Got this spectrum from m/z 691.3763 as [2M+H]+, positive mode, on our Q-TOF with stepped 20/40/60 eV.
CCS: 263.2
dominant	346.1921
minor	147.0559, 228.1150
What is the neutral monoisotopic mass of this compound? 345.1841. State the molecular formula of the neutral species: C22H23N3O. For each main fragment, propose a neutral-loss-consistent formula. 346.1921 C22H24N3O+; 147.0559 C8H7N2O+. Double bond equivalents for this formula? 13. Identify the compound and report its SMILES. Cc1ccccc1C1CC(N(C(=O)c2cnc3cc[nH]c3c2)C2CC2)C1.
